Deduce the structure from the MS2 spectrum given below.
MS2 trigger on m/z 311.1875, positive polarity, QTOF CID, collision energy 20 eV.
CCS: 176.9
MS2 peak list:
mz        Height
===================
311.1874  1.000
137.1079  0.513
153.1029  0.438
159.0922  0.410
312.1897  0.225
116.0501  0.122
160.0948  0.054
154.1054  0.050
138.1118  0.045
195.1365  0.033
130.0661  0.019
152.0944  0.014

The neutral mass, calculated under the [M+H]+ assumption, is 311.1875 - 1.0073 = 310.1802 Da.
23 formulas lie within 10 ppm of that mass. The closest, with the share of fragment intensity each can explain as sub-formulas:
C15H23FN4O2 -0.9 ppm, 81%
C16H27N2O2P -2.6 ppm, 79%
C18H22N4O +2.8 ppm, 81%
C15H26N4OS -8.1 ppm, 81%
Fragment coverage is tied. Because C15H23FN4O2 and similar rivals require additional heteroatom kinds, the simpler C18H22N4O is chosen (+2.8 ppm; RDBE 10).
Subformula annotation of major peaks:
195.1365 C10H17N3O+, loss of C8H6N
159.0922 C10H11N2+, loss of C8H12N2O
153.1029 C8H13N2O+, loss of C10H10N2
137.1079 C8H13N2+, loss of C10H10N2O
116.0501 C8H6N+, loss of C10H17N3O
Possible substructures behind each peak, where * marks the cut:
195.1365 *N1CCOCC1c1c(C)nn(C)c1C
159.0922 *CCN(*)Cc1cccc(C#N)c1
153.1029 *OCC(*)c1c(C)nn(C)c1C
137.1079 *CC(*)c1c(C)nn(C)c1C
Record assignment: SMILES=Cc1nn(C)c(C)c1C1COCCN1Cc1cccc(C#N)c1; formula=C18H22N4O
